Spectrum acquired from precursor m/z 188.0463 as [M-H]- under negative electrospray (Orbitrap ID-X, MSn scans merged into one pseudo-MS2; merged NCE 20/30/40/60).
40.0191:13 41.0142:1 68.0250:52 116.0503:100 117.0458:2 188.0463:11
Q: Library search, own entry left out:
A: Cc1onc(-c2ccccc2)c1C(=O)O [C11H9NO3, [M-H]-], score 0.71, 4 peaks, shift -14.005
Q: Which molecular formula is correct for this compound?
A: C9H7N3O2
Q: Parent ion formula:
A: C9H6N3O2-
Q: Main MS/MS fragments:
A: 68.0250 C2H2N3-
Q: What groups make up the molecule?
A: carboxylic acid, benzene ring
Q: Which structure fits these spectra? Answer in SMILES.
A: c1(C(=O)O)cccc(-n2ccnn2)c1
